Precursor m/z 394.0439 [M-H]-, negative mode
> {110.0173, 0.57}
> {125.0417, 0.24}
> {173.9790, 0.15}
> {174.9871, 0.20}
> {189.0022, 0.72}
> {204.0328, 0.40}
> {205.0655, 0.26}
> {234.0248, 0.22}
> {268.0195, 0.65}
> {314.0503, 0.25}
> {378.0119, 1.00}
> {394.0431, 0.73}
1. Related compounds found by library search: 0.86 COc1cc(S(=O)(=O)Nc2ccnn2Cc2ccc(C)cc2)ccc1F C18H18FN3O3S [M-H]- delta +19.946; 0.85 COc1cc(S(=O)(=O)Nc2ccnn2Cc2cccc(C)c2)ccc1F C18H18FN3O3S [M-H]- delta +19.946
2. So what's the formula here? C17H15ClFN3O3S
3. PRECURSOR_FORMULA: C17H14ClFN3O3S-
4. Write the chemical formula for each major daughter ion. 378.0119 C16H10ClFN3O3S-, 268.0195 C10H7FN3O3S-, 189.0022 C7H6FO3S-
5. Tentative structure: COc1cc(S(=O)(=O)Nc2ccnn2Cc2ccc(Cl)cc2)ccc1F
6. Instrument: Bruker timsTOF Pro 2
7. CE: 40 eV
8. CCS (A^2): 181.8
